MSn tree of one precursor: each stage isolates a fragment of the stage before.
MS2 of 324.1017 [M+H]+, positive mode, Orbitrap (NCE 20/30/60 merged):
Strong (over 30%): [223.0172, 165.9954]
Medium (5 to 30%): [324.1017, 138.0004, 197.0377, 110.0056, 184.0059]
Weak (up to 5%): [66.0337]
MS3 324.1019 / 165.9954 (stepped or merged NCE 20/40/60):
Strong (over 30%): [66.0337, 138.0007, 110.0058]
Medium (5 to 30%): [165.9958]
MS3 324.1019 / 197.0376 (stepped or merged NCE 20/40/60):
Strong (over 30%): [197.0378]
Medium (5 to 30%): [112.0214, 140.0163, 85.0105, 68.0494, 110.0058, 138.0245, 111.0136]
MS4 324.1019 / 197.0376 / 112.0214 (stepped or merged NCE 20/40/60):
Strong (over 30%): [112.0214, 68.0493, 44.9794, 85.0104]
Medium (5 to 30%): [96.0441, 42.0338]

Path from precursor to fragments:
C14H18N3O4S+, minus C7H14N2O2 gives C7H4NO2S+
C14H18N3O4S+, minus C6H9NO2 gives C8H9N2O2S+
FORMULA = C14H17N3O4S
SMILES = Cn1c(=O)c2cc(C(=O)NCC3CCCO3)sc2n(C)c1=O
